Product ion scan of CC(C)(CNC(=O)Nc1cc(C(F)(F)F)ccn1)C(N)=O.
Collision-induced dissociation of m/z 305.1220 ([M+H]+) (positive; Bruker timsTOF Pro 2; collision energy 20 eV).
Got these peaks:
100.076 (399), 117.103 (969), 163.048 (80), 189.027 (398), 218.054 (194), 260.101 (277), 288.096 (999), 305.123 (91)
